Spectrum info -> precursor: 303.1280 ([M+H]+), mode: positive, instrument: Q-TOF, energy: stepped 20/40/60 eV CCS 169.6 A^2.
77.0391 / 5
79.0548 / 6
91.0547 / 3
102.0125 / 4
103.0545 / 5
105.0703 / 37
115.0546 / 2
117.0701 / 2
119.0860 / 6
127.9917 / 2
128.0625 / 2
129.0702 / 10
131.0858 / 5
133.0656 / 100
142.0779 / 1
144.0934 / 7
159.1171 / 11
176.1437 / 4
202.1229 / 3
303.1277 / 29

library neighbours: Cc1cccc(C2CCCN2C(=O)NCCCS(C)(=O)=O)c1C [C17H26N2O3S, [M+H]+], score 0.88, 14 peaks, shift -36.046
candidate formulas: C10H21F2N2O4P (+0.1 ppm), C12H19FN4O2S (-1.8 ppm), C15H18N4OS (+2.0 ppm), C14H22O5S (+6.4 ppm); 40 CHNOPSFCl formulas within 10 ppm
formula: C15H18N4OS
diagnostic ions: 91.0547 = benzyl/tropylium; 77.0391 = phenyl
rdbe: 9
groups: urea, benzene ring, pyrrolidine
smiles: Cc1ccc(C)c(C2CCCN2C(=O)Nc2cnns2)c1
name: 2-(2,5-dimethylphenyl)-N-(1,2,3-thiadiazol-5-yl)pyrrolidine-1-carboxamide
